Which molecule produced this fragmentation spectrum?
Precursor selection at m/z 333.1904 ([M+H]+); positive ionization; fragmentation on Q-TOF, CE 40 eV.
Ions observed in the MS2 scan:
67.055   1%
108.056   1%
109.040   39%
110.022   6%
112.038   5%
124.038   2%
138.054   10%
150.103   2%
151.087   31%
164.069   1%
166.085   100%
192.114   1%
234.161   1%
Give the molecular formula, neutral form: C15H23F3N4O
List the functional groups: amide; tertiary amine; piperidine; pyrazole; trifluoromethyl
Substance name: 5-methyl-1-(propan-2-yl)-N-[1-(2,2,2-trifluoroethyl)piperidin-3-yl]-1H-pyrazole-3-carboxamide
Give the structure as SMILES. Cc1cc(C(=O)NC2CCCN(CC(F)(F)F)C2)nn1C(C)C
